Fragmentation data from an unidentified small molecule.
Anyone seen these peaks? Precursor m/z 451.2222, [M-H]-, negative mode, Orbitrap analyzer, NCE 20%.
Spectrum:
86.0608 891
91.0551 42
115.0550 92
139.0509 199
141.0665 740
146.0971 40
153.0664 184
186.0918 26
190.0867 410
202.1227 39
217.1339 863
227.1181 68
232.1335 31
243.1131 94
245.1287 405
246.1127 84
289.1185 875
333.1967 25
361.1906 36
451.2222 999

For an [M-H]- ion, the uncharged species has mass 451.2222 + 1.0073 = 452.2295 Da.
For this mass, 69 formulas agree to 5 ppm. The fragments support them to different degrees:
C19H29FN8O4 -0.2 ppm, 100%
C20H33N6O4P -1.4 ppm, 100%
C21H33ClN6O3 -1.7 ppm, 100%
C26H32N2O5 -3.6 ppm, 100%
Tie-break: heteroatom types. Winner C26H32N2O5 (-3.6 ppm, RDBE 12); runner-up C19H29FN8O4 needs more element kinds.
Formulas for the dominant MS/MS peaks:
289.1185 C15H17N2O4-, loss of C11H14O
245.1287 C14H17N2O2-, loss of C12H14O3
243.1131 C14H15N2O2-, loss of C12H16O3
217.1339 C13H17N2O-, loss of C13H14O4
190.0867 C11H12NO2-, loss of C15H19NO3
153.0664 C7H9N2O2-, loss of C19H22O3
141.0665 C6H9N2O2-, loss of C20H22O3
139.0509 C6H7N2O2-, loss of C20H24O3
86.0608 C4H8NO-, loss of C22H23NO4
Which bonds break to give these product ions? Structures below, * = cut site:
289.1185 *C(=O)C(CCc1ccccc1)NC(C)C(=O)N(*)CC(=O)O
245.1287 *NC(C)C(=O)N(CC(*)=O)C1Cc2ccccc2C1
243.1131 *NC(C)C(=O)N(CC(*)=O)C1Cc2ccccc2C1
217.1339 *CN(C(=O)C(C)N*)C1Cc2ccccc2C1
What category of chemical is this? Organic acids and derivatives > Peptidomimetics > Peptoid-peptide hybrids
The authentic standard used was Delapril, C26H32N2O5, SMILES c1ccc(CCC(NC(C)C(=O)N(CC(=O)O)C2Cc3ccccc3C2)C(=O)OCC)cc1.
